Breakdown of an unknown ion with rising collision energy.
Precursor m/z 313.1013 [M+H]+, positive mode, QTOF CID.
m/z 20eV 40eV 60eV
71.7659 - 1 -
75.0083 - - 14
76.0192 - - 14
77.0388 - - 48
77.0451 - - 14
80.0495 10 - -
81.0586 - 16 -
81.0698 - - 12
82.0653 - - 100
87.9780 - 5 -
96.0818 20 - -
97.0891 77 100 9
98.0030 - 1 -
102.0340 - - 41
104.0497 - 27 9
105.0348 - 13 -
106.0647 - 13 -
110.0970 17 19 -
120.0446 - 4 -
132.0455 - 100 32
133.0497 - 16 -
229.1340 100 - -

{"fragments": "106.0647 C7H8N+; 104.0497 C7H6N+; 102.0340 C7H4N+; 97.0891 C6H11N+; 96.0818 C6H10N+; 82.0653 C5H8N+; 81.0698 C6H9+; 81.0586 C5H7N+", "formula": "C14H17FN2O3S", "smiles": "CC1(F)CCCN(S(=O)(=O)Cc2noc3ccccc23)C1"}
